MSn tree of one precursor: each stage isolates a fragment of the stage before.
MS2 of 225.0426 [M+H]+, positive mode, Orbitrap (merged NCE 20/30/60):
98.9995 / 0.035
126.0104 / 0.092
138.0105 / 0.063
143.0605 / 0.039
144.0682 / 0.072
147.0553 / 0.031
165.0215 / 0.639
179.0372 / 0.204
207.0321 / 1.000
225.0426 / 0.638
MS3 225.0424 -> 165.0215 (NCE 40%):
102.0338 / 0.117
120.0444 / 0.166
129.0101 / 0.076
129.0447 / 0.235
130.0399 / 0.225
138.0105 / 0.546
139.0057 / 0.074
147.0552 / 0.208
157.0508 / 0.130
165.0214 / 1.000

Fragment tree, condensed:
C10H10ClN2O2+ -(C2H4O2)-> C8H6ClN2+
1. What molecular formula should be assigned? C10H9ClN2O2
2. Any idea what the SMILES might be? O=C(O)CCc1nc2c(Cl)cccc2[nH]1
